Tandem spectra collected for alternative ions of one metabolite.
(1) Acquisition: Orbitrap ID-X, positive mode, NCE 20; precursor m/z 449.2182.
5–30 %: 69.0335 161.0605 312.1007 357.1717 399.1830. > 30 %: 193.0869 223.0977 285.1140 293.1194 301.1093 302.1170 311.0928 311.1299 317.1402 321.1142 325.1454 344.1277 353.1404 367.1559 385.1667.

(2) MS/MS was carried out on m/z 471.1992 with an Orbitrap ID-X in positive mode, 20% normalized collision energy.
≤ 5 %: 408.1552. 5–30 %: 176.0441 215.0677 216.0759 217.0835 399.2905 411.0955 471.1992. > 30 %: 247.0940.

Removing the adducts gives 448.2109 from 449.2182 as [M+H]+; 448.2100 from 471.1992 as [M+Na]+.
Q: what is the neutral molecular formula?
C24H32O8
Product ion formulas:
from the [M+Na]+ precursor, 247.0940 C12H16NaO4+; 217.0835 C11H14NaO3+; 216.0759 C11H13NaO3+; 215.0677 C11H12NaO3+; 176.0441 C8H9NaO3+
What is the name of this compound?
Asatone
Enter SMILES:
C=CCC1=CC2(OC)C(=O)C(OC)(OC)C1C1C(OC)(OC)C(=O)C(OC)=CC12CC=C
